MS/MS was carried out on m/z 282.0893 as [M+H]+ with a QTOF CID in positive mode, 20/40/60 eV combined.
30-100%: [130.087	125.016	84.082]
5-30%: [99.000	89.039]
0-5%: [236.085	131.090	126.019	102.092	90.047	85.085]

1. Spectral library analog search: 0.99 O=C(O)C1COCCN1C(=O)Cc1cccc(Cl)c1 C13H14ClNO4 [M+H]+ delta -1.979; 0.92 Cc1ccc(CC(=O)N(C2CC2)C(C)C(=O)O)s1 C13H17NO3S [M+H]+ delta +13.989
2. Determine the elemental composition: C14H16ClNO3
3. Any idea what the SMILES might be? C1CC1N(C(=O)Cc1ccc(Cl)cc1)C(C)C(=O)O
